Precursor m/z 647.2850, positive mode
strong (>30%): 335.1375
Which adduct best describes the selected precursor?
[2M+Na]+
Theoretical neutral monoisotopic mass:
312.1474
Composition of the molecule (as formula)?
C18H20N2O3
Formula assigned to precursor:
C36H40N4NaO6+
Which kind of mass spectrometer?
Bruker timsTOF Pro 2
Which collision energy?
60 eV
Collision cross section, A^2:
248.0
